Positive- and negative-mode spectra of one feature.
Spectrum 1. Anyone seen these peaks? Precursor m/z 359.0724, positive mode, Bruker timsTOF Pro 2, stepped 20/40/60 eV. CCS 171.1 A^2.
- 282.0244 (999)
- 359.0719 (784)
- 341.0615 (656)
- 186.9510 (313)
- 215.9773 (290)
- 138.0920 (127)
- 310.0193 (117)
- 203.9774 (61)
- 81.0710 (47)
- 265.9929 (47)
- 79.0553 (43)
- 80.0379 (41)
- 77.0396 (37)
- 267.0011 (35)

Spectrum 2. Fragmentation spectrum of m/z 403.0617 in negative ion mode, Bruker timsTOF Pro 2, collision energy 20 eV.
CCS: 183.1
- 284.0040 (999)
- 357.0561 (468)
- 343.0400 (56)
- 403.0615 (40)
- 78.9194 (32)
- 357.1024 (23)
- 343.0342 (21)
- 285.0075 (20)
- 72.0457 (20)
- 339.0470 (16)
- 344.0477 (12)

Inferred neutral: 358.0651 from 359.0724 as [M+H]+; 358.0635 from 403.0617 as [M+HCOO]-
Deduce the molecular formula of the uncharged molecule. C13H19BrN4O3. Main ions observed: from the [M+H]+ precursor, 341.0615 C13H18BrN4O2+; 282.0244 C11H13BrN3O+; 215.9773 C6H7BrN3O+; 186.9510 C5H4BrN2O+; 138.0920 C8H12NO+. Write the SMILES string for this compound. Brc1cnc(N2CCCC(O)(CC(=O)NC)C2)nc1OC. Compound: 2-[1-(5-bromo-4-methoxypyrimidin-2-yl)-3-hydroxypiperidin-3-yl]-N-methylacetamide.
